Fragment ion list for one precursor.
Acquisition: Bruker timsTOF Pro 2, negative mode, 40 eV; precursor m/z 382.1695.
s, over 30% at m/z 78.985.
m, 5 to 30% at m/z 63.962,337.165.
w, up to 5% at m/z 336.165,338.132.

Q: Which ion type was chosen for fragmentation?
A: [M+HCOO]-
Q: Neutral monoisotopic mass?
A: 337.1712
Q: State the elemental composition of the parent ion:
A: C19H28NO5S-
Q: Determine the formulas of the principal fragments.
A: 336.165 C18H26NO3S-; 78.985 CH3O2S-; 63.962 O2S-
Q: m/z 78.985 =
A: CH3O2S-
Q: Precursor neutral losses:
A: CH2O2 (formic acid from the adduct) to 336.165
Q: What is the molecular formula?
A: C18H27NO3S
Q: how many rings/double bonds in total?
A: 6
Q: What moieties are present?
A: amide, benzene ring
Q: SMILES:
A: c1cc(C(C)(C)C)ccc1C1(C(=O)NCCCS(C)(=O)=O)CC1
